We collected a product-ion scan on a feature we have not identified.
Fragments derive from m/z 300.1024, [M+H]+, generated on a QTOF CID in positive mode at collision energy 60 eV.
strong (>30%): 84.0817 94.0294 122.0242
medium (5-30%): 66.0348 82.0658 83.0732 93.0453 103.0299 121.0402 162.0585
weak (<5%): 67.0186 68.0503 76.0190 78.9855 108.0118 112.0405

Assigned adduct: [M+H]+. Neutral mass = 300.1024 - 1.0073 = 299.0951 Da.
43 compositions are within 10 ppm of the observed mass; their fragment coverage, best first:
C11H15FN5O2P +1.3 ppm, 100%
C12H17N3O4S +3.8 ppm, 100%
C10H11F2N7O2 +3.0 ppm, 99%
C13H10FN7O +6.8 ppm, 99%
Candidate C12H17N3O4S preferred (+3.8 ppm, RDBE 6); candidates such as C11H15FN5O2P achieve the same coverage only with more heteroatom kinds.
Peak-by-peak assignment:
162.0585 C6H12NO2S+, loss of C6H6N2O2
122.0242 C6H4NO2+, loss of C6H14N2O2S
121.0402 C6H5N2O+, loss of C6H13NO3S
94.0294 C5H4NO+, loss of C7H14N2O3S
93.0453 C5H5N2+, loss of C7H13NO4S
84.0817 C5H10N+, loss of C7H8N2O4S; tetrahydropyridinium (piperidine type)
66.0348 C4H4N+, loss of C8H14N2O4S
Hence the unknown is CS(=O)(=O)N1CCCC(NC(=O)c2cccnc2O)C1, corresponding to C12H17N3O4S.
